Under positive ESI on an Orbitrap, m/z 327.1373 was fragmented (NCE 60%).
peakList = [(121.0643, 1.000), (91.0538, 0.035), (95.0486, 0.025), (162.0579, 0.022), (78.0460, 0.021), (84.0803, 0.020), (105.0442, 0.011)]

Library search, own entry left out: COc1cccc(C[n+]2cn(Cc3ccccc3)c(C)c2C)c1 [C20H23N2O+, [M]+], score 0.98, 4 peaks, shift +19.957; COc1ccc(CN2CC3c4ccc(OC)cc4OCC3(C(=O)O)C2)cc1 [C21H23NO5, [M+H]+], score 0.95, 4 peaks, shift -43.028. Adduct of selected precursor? [M+H]+. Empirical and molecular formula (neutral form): C15H22N2O4S. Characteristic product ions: 121.0643 = methoxybenzyl, 91.0538 = benzyl/tropylium. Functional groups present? amide, methoxy, sulfonamide, benzene ring, piperidine. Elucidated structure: COc1ccc(CNC(=O)C2CCN(S(C)(=O)=O)CC2)cc1.
